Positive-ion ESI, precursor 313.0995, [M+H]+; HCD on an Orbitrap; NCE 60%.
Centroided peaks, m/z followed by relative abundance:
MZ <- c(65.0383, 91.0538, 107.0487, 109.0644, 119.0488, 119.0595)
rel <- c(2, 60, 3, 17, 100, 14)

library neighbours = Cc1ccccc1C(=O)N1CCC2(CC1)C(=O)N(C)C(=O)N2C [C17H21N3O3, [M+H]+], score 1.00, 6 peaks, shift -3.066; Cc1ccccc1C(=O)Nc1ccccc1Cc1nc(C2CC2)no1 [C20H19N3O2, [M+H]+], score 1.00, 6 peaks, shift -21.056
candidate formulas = C12H17ClN6S (-0.5 ppm), C12H16F4N2OS (+0.9 ppm), C9H17F5N2O2S (-2.8 ppm), C17H16N2O2S (-3.3 ppm), C17H13F5 (-4.9 ppm); 30 CHNOPSFCl formulas within 5 ppm
formula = C17H16N2O2S
smiles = CCOc1ccc2nc(NC(=O)c3ccccc3C)sc2c1
name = N-(6-ethoxy-1,3-benzothiazol-2-yl)-2-methylbenzamide
